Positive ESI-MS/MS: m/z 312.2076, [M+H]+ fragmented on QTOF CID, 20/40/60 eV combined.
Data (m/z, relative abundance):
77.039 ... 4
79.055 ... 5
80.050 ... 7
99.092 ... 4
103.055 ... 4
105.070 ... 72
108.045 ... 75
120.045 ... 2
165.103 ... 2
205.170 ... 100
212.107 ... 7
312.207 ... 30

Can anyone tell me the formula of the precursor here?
C19H26N3O+
Propose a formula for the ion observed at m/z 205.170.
C13H21N2+
Neutral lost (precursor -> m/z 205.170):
C6H5NO
Signature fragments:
77.039 = phenyl
So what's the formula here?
C19H25N3O
Functional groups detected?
amide, tertiary amine, benzene ring
Write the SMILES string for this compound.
Cc1ccccc1CN1CCCN(C(=O)c2c[nH]cc2C)CC1
Record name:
1-(4-methyl-1H-pyrrole-3-carbonyl)-4-[(2-methylphenyl)methyl]-1,4-diazepane
